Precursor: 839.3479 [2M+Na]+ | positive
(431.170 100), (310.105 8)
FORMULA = C22H24N4O4
INSTRUMENT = Bruker timsTOF Pro 2
COLLISION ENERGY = 60 eV
CCS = 289.5
